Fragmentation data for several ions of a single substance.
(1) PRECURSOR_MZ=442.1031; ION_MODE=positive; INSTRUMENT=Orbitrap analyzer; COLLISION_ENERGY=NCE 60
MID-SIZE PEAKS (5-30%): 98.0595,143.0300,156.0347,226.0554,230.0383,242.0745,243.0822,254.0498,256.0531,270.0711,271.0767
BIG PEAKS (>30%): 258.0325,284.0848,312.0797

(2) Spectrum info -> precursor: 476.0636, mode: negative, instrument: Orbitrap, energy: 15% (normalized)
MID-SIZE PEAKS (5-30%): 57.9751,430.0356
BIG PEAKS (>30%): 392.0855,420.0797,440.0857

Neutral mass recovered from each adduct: 441.0958 from 442.1031 as [M+H]+; 441.0942 from 476.0636 as [M+Cl]-.
Formula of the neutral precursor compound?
C22H17F2N3O3S
Note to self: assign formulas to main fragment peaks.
from the [M+H]+ precursor, 312.0797 C16H14N3O2S+; 284.0848 C15H14N3OS+; 242.0745 C13H12N3S+; 226.0554 C13H10N2S+; 143.0300 C7H5F2O+
Tentative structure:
c1(NC(=O)COc2ccc(F)cc2F)cccc(-c2csc3nc(C)c(C)c(=O)n23)c1
